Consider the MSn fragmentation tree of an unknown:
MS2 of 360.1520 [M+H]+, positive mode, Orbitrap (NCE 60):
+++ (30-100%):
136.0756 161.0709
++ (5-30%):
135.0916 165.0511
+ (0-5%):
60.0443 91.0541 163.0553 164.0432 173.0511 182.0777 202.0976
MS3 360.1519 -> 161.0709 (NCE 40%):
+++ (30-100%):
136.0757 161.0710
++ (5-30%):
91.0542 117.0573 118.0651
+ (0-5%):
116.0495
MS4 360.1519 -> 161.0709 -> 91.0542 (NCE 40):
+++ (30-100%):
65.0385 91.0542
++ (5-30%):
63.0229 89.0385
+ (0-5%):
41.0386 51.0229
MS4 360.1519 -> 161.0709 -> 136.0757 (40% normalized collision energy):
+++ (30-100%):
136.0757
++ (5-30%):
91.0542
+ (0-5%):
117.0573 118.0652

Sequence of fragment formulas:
C19H20F2N3O2+ -(C10H11F2NO)-> C9H9N2O+
FORMULA: C19H19F2N3O2
SMILES: O=C(Nc1ccc2c(n1)CCC2)N1CC(O)CC1c1ccc(F)c(F)c1
